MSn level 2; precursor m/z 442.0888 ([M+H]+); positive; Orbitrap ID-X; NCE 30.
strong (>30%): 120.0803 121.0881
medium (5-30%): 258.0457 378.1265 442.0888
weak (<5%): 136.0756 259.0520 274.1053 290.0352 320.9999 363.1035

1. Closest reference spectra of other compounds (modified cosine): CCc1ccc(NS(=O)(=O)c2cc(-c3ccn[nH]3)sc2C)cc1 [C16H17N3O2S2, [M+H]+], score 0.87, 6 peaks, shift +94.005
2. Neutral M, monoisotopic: 441.0817
3. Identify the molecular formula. C21H19N3O4S2
4. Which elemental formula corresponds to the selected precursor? C21H20N3O4S2+
5. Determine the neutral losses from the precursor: O2S (sulfur dioxide) to 378.1265
6. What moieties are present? aniline nitrogen, sulfonamide, benzene ring
7. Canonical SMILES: Cc1ccc(C)c(NS(=O)(=O)c2ccc(NC3=NS(=O)(=O)c4ccccc43)cc2)c1
8. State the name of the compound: N-(2,5-dimethylphenyl)-4-[(1,1-dioxido-1,2-benzisothiazol-3-yl)amino]benzenesulfonamide
